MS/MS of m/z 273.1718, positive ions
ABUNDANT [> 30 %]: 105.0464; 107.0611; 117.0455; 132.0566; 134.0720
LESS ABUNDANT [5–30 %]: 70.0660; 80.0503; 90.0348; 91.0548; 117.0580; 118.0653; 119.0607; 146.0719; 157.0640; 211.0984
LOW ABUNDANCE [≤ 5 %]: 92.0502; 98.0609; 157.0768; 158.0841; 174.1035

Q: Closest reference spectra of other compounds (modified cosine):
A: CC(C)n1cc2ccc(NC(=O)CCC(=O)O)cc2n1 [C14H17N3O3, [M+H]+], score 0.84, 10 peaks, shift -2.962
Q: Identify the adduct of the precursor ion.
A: [M+H]+
Q: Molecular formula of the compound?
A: C15H20N4O
Q: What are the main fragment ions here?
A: 146.0719 C8H8N3+, 134.0720 C7H8N3+, 132.0566 C7H6N3+, 117.0455 C7H5N2+, 80.0503 C5H6N+
Q: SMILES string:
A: c1(NC(=O)C2CCNC2)ccc2nn(C(C)C)cc2c1
Q: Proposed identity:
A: N-[2-(propan-2-yl)-2H-indazol-5-yl]pyrrolidine-3-carboxamide
Q: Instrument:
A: Bruker timsTOF Pro 2
Q: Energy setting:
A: 60 eV
Q: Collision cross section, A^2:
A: 175.2
